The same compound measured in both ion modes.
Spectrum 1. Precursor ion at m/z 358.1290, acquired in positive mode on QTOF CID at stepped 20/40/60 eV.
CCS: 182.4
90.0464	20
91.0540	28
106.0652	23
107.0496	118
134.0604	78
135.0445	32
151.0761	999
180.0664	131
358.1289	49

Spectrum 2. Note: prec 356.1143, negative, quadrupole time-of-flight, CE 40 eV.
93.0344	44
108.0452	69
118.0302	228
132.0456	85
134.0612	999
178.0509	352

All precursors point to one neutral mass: 357.1217 from 358.1290 as [M+H]+, 357.1216 from 356.1143 as [M-H]-.
Write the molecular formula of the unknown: C19H19NO6. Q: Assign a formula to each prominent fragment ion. from the [M+H]+ precursor, 180.0664 C9H10NO3+; 151.0761 C9H11O2+; 135.0445 C8H7O2+; 134.0604 C8H8NO+; 107.0496 C7H7O+. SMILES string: COc1ccc(CC(=O)N2CC(C(=O)O)Oc3ccccc32)cc1OC.
